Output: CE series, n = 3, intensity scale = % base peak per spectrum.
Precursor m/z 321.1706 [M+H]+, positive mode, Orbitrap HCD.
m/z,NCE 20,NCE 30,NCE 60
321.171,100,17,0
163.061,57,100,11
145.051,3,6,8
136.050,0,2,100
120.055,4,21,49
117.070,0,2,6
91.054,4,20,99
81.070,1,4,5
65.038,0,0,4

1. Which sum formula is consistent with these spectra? C19H20N4O
2. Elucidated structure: c1cnc(C(=O)NCC2(Cc3ccccc3)CCC2)c2nccn12
